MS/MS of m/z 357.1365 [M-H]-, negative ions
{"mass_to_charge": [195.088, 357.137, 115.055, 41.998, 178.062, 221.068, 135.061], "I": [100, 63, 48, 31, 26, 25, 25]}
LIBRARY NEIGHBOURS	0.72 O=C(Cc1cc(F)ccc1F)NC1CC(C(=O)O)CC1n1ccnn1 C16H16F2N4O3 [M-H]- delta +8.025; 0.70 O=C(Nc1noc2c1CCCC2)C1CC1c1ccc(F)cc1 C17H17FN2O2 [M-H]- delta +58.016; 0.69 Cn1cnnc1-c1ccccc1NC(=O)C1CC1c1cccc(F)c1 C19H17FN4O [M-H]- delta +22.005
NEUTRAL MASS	358.1441
FORMULA	C18H19FN4O3
GROUPS	amide; benzene ring; pyrrolidine; pyrimidine; aryl fluoride
SMILES	O=C(CC=Cc1ccccc1F)NC1CCN(c2cc(=O)[nH]c(=O)[nH]2)C1
NAME	N-[(3S)-1-(2,6-dioxo-1,2,3,6-tetrahydropyrimidin-4-yl)pyrrolidin-3-yl]-4-(2-fluorophenyl)but-3-enamide
INSTRUMENT	Orbitrap ID-X
COLLISION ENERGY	NCE 20/30/60 merged
